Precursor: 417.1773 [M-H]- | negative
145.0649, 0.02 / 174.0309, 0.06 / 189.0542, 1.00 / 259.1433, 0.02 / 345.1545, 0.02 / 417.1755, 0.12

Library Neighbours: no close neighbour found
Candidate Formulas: C21H24F6N2 (+0.5 ppm), C22H33Cl2FO2 (+1.0 ppm), C20H26N4O6 (-1.6 ppm), C19H34Cl2F2O3 (-1.7 ppm), C26H24F2N2O (-2.6 ppm); 68 CHNOPSFCl formulas within 5 ppm
Formula: C20H26N4O6
Name: EiM08-08824
Smiles: CCc1cc(=O)oc2cc(OC(C)C(=O)NC(CCCN=C(N)N)C(=O)O)ccc12
Instrument: Orbitrap ID-X
Collision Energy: merged NCE 20/30/60
